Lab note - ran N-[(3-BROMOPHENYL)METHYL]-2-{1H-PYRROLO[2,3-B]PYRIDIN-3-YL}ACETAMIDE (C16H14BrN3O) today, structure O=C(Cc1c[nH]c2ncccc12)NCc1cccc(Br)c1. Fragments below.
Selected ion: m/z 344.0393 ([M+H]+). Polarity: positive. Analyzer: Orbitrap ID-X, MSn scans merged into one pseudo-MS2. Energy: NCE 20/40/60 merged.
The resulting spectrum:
ABUNDANT (above 30% of base peak): 344.0389 131.0603. LESS ABUNDANT (5-30%): 168.9648 159.0552 132.0681 104.0494 96.0443 95.0491 90.0463 89.0384 78.0338 77.0385 51.0229. LOW ABUNDANCE (below 5%): 133.0759 122.0600 105.0447.
